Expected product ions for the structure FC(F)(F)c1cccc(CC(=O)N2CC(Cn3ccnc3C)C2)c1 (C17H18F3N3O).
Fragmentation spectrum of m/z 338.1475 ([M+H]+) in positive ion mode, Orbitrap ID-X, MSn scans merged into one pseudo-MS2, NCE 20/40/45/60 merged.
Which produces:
strong (>30%): 338.147 123.091 70.065
medium (5-30%): 159.042 109.045 95.060 83.060 41.039
weak (<5%): 135.092 83.029 82.065 67.041
